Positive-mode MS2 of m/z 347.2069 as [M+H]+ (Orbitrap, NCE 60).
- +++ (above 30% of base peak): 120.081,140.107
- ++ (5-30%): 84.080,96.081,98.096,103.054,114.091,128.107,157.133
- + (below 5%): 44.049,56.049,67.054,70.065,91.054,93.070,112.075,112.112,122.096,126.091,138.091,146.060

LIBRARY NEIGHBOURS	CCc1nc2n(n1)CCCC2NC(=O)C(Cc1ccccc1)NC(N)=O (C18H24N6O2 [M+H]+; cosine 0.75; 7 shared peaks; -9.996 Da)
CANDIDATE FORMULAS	C12H27N8O2P (+0.5 ppm), C15H30ClF3N2O (-0.7 ppm), C18H26N4O3 (-2.5 ppm), C16H25F3N4O (+4.6 ppm); 15 CHNOPSFCl formulas within 5 ppm
FORMULA	C18H26N4O3
PRECURSOR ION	C18H27N4O3+
FRAGMENTS	157.133 C8H17N2O+; 140.107 C8H14NO+; 120.081 C8H10N+
DIAGNOSTIC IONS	120.081 = phenylalanine immonium, 70.065 = pyrrolinium (proline/pyrrolidine immonium)
GROUPS	amide, tertiary amine, urea, benzene ring, morpholine, pyrrolidine
SMILES	NC(=O)NC(Cc1ccccc1)C(=O)NCC1CN2CCCC2CO1
